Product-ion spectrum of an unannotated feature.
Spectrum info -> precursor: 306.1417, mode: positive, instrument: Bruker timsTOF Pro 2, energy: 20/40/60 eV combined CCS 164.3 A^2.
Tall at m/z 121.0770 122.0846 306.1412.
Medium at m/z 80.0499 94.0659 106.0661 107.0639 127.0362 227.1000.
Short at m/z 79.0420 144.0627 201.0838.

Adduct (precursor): [M+H]+. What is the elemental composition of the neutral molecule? C16H17F2N3O. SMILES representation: CC(NCC(=O)NCc1cc(F)cc(F)c1)c1ccncc1. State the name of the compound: N-[(3,5-difluorophenyl)methyl]-2-{[1-(pyridin-4-yl)ethyl]amino}acetamide.
